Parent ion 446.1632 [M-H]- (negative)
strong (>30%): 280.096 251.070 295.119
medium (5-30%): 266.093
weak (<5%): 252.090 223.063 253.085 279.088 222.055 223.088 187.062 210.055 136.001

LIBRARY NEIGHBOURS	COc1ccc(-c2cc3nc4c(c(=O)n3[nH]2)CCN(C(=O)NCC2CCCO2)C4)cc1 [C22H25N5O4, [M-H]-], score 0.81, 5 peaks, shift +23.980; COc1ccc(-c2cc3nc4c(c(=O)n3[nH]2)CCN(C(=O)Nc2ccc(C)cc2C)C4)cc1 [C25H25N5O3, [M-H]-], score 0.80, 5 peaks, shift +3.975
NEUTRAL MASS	447.1707
FORMULA	C24H22FN5O3
FRAGMENTS	295.119 C16H15N4O2-; 266.093 C15H12N3O2-
GROUPS	methoxy; urea; benzene ring; pyrazole; pyrimidine; aryl fluoride
SMILES	COc1ccc(-c2cc3nc4c(c(=O)n3[nH]2)CN(C(=O)NCc2cccc(F)c2)CC4)cc1
INSTRUMENT	Orbitrap ID-X
COLLISION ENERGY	NCE 60%
